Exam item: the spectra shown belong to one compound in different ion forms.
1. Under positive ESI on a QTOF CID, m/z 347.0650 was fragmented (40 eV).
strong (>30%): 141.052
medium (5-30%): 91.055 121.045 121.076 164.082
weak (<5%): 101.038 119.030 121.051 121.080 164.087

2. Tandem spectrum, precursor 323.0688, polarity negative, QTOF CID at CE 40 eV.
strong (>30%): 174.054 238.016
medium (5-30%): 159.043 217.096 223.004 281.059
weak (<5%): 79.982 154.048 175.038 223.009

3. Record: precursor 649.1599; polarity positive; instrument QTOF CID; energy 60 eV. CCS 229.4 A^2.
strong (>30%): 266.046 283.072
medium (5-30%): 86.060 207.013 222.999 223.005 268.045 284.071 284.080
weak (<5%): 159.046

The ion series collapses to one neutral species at 324.0758 from 347.0650 as [M+Na]+, 324.0761 from 323.0688 as [M-H]-, 324.0763 from 649.1599 as [2M+H]+.
formula: C12H15F3N2O3S
fragments: from the [M-H]- precursor, 281.059 C10H12F3N2O2S-; 238.016 C8H7F3NO2S-; 223.004 C8H6F3O2S-; 159.043 C8H6F3-; 79.982 H2NO2S-
smiles: CC(=O)NCCNS(=O)(=O)c1ccc(C)c(C(F)(F)F)c1
